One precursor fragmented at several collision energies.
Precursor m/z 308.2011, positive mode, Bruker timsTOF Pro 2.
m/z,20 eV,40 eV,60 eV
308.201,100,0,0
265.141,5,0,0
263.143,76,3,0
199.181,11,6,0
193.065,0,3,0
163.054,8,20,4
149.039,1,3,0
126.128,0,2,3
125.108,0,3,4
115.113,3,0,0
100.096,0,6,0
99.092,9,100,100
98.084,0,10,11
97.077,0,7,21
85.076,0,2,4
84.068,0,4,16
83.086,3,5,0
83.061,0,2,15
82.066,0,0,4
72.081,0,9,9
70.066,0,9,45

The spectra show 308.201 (C13H30N3O3S+) as the strongest signal at low energy, with 99.092 (C5H11N2+) taking its place at high energy.
What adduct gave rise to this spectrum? [M+H]+
Empirical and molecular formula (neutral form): C13H29N3O3S
Structure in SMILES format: COCC(CN1CCN(S(=O)(=O)N(C)C)CC1)C(C)C
